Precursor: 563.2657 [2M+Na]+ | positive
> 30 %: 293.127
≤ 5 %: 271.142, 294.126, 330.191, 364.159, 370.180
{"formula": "C16H18N2O2", "fragments": "293.127 C16H18N2NaO2+", "instrument": "Bruker timsTOF Pro 2", "collision_energy": "40 eV", "ccs": "236.7"}
